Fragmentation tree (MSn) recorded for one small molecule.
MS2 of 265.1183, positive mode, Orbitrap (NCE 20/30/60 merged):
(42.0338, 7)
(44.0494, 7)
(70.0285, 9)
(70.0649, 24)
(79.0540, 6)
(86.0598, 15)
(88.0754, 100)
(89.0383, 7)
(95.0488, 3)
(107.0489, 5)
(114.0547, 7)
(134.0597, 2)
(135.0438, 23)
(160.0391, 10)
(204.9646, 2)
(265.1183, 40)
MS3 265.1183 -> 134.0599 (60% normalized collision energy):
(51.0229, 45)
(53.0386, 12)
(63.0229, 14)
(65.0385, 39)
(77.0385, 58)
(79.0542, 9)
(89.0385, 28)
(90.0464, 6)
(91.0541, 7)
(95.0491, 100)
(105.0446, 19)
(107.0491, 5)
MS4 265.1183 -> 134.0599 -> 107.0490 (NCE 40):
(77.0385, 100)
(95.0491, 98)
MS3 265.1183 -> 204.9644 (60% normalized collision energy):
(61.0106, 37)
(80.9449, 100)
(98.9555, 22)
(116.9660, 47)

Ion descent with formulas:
C13H17N2O4+ -(C5H9NO3)-> C8H8NO+ -(CHN)-> C7H7O+
Q: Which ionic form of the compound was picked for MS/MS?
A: [M+H]+
Q: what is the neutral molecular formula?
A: C13H16N2O4
Q: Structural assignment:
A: N1(C(=O)NCc2cccc(C(=O)O)c2)CCOCC1
